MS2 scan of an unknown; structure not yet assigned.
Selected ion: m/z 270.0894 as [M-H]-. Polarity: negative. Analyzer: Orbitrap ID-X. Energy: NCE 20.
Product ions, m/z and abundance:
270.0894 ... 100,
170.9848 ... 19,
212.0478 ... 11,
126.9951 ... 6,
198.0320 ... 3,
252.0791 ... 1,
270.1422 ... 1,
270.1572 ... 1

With [M-H]- as the ion type, we get M = 270.0894 + 1.0073 = 271.0967.
Candidates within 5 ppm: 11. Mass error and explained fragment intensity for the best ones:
C11H14FN3O4 -0.6 ppm, 100%
C11H20ClF2NS -2.3 ppm, 47%
C12H18NO4P -2.5 ppm, 100%
C13H18ClNO3 -3.1 ppm, 100%
C8H15F2N3O5 -4.8 ppm, 100%
Fragment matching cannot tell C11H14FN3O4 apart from C13H18ClNO3; the correct formula is C13H18ClNO3 (-3.1 ppm, RDBE 5).
Reading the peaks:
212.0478 C10H11ClNO2-, loss of C3H6O
126.9951 C6H4ClO-, loss of C7H13NO2
The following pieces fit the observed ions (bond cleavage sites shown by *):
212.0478 *CN(CC)C(=O)c1cc(Cl)ccc1O
126.9951 *c1cc(Cl)ccc1O
Correct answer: CCN(CC(C)(C)O)C(=O)c1cc(Cl)ccc1O with formula C13H18ClNO3
